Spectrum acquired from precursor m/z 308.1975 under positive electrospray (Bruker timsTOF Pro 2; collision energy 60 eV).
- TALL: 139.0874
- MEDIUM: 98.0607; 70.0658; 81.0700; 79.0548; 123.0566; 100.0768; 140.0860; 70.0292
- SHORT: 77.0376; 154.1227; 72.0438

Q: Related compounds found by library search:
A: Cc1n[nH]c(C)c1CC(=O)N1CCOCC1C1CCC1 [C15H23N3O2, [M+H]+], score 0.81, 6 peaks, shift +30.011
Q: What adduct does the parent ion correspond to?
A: [M+H]+
Q: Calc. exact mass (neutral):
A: 307.1896
Q: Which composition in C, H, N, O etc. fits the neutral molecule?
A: C16H25N3O3
Q: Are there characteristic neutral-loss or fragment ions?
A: 100.0768 = methylene-morpholinium
Q: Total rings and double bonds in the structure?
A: 6
Q: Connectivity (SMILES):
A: c1(C)onc(C)c1N(C)CC(=O)N1CCOC2CCCCC21
Q: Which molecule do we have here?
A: 2-[(3,5-dimethyl-1,2-oxazol-4-yl)(methyl)amino]-1-(octahydro-2H-1,4-benzoxazin-4-yl)ethan-1-one
